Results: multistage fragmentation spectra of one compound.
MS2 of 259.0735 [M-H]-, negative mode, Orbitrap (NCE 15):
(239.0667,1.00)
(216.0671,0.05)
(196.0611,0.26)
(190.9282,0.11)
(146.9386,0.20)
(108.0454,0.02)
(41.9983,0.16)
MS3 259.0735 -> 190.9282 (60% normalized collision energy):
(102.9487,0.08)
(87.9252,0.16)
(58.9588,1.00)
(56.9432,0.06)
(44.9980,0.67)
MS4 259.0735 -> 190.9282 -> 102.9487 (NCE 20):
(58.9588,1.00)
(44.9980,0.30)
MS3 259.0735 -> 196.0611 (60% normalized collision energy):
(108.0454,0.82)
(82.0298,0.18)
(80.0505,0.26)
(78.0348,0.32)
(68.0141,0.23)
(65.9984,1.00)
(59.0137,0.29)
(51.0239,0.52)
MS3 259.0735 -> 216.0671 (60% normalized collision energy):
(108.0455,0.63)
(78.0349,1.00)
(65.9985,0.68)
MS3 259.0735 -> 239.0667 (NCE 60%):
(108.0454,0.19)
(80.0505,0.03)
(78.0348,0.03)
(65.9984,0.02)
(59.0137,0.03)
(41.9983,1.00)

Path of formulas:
C10H12FN2O5- -(CH2FNO)-> C9H10NO4-
C10H12FN2O5- -(CHNO)-> C9H11FNO4-
C10H12FN2O5- -(FH)-> C10H11N2O5-
FORMULA: C10H13FN2O5
SMILES: CC1(F)C(O)C(CO)OC1n1ccc(=O)[nH]c1=O
